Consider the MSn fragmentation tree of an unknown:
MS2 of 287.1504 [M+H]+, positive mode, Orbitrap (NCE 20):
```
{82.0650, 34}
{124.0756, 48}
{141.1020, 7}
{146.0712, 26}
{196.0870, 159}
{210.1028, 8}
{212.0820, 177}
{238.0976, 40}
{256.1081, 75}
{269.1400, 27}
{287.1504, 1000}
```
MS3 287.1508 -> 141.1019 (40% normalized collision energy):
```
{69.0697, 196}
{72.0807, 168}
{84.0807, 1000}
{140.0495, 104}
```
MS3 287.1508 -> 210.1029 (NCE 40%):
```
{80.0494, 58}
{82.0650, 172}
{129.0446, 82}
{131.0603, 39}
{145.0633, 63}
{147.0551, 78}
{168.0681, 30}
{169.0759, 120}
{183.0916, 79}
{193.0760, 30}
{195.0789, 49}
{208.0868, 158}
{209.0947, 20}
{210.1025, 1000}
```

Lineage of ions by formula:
C15H19N4O2+ -(C8H6N2O)-> C7H13N2O+
C15H19N4O2+ -(C2H7NO2)-> C13H12N3+
FORMULA	C15H18N4O2
SMILES	CNC(=O)CC1CN(c2ncc3ccccc3n2)CC1O
NAME	rac-2-[(3R,4S)-4-hydroxy-1-(quinazolin-2-yl)pyrrolidin-3-yl]-N-methylacetamide
